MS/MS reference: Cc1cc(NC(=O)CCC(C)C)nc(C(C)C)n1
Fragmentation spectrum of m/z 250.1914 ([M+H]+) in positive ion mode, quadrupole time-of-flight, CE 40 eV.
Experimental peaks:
large, > 30 %: 152.119 [C8H14N3+]
medium, 5–30 %: 137.095, 136.088 [C7H10N3+]
small, ≤ 5 %: 109.064, 83.062
